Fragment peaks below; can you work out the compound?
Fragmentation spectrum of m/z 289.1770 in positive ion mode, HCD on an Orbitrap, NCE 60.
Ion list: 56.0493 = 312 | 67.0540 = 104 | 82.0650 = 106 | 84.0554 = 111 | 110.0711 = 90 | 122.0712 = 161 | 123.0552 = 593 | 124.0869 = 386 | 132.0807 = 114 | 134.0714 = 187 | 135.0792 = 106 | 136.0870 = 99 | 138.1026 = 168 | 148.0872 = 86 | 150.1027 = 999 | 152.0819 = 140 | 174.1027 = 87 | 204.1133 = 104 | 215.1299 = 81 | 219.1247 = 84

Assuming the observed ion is [M+H]+, M is 289.1770 - 1.0073 = 288.1697 Da.
Entry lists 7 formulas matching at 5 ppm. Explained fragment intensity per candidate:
C14H20N6O -0.5 ppm, 100%
C14H28N2S2 +1.2 ppm, 13%
C11H21FN6O2 -4.4 ppm, 84%
Record: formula C14H20N6O; mass accuracy -0.5 ppm; RDBE 8; chosen by fragment support.
Fragment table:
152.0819 C7H10N3O+, loss of C7H11N3
150.1027 C8H12N3+, loss of C6H9N3O
138.1026 C7H12N3+, loss of C7H9N3O
134.0714 C7H8N3+, loss of C7H13N3O
124.0869 C6H10N3+, loss of C8H11N3O
123.0552 C6H7N2O+, loss of C8H14N4
122.0712 C6H8N3+, loss of C8H13N3O
84.0554 C3H6N3+, loss of C11H15N3O
56.0493 C3H6N+, loss of C11H15N5O
Structure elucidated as COc1nc(C)cc(N2CCC(c3nncn3C)CC2)n1; its formula is C14H20N6O.
Similar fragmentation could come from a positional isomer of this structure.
